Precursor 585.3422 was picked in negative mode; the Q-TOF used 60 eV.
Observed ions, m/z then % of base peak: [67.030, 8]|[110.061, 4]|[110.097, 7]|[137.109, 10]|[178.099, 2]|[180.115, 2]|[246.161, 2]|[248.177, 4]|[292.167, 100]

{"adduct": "[2M-H]-", "formula": "C15H23N3O3", "groups": "carboxylic acid; amide; pyrazole", "smiles": "CCC(CC)n1nccc1C(=O)NC1(C(=O)O)CCCC1"}
